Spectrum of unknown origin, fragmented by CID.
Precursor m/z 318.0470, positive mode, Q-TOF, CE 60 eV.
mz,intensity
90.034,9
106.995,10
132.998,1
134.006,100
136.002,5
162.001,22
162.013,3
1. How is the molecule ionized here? [M+H]+
2. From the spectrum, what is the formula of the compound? C15H12ClN3OS
3. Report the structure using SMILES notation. CN(Cc1cc(Cl)ccn1)C(=O)c1ccc2ncsc2c1
